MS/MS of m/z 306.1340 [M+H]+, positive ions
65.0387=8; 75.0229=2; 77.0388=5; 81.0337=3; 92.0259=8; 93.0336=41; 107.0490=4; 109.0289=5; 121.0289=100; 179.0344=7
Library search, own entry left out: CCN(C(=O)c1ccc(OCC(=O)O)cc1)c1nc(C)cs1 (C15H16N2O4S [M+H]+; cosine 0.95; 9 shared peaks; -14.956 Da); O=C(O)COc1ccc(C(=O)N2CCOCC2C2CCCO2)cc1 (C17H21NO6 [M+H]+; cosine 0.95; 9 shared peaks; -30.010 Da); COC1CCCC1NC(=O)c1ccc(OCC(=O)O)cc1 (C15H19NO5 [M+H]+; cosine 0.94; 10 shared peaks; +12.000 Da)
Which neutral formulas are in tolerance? C16H19NO5 (+1.3 ppm), C11H20ClN5O3 (+4.1 ppm), C17H20FNOS (+5.8 ppm), C9H19F4N5S (-9.9 ppm); 30 CHNOPSFCl formulas within 10 ppm
Determine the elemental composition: C16H19NO5
Can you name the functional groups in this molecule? carboxylic acid; amide; benzene ring
Deduced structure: c1(C(=O)N2CCOCC3(CC3)C2)ccc(OCC(=O)O)cc1
Structure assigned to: 2-(4-{5-oxa-8-azaspiro[2.6]nonane-8-carbonyl}phenoxy)acetic acid
Which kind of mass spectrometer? Bruker timsTOF Pro 2
CE: 60 eV
CCS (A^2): 172.8
